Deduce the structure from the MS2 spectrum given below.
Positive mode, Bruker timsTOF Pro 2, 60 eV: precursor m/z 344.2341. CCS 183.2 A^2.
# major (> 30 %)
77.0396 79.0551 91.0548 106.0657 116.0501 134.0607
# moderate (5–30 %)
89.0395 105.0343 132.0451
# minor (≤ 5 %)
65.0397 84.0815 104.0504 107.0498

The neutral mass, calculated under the [M+H]+ assumption, is 344.2341 - 1.0073 = 343.2268 Da.
Entry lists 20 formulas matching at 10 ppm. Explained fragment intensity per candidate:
C18H34NO3P -2.4 ppm, 54%
C20H29N3O2 +2.5 ppm, 77%
C13H26FN9O +7.0 ppm, 55%
Taking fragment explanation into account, C20H29N3O2 ranks highest (+2.5 ppm; RDBE 8).
Assigned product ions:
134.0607 C8H8NO+, loss of C12H22N2O
132.0451 C8H6NO+, loss of C12H24N2O
116.0501 C8H6N+, loss of C12H24N2O2
106.0657 C7H8N+, loss of C13H22N2O2
105.0343 C7H5O+, loss of C13H25N3O; benzoyl
91.0548 C7H7+, loss of C13H23N3O2
89.0395 C7H5+, loss of C13H25N3O2
79.0551 C6H7+, loss of C14H23N3O2
77.0396 C6H5+, loss of C14H25N3O2; phenyl
Record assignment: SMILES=N(C(=O)CC1CCCC1)C1CCN(C(=O)c2ccccc2NC)CC1; formula=C20H29N3O2
